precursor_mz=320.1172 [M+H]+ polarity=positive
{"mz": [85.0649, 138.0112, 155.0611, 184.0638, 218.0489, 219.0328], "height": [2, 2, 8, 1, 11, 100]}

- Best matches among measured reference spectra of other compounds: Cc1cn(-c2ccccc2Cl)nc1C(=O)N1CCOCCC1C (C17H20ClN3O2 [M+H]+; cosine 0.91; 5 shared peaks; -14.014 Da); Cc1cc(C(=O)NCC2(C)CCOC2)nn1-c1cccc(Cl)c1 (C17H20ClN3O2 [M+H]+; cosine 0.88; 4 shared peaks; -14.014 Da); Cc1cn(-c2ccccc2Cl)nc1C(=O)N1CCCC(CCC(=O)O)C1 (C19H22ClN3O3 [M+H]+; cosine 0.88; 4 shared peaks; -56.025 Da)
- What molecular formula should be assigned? C16H18ClN3O2
- Note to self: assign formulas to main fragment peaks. 219.0328 C11H8ClN2O+, 218.0489 C11H9ClN3+, 155.0611 C10H7N2+
- Key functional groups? amide, benzene ring, pyrazole, aryl chloride
- Elucidated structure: n1c(C(=O)NC2(C)CCOC2)c(C)cn1-c1ccccc1Cl
- Instrument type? Bruker timsTOF Pro 2
- Energy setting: 40 eV
- CCS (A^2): 175.9
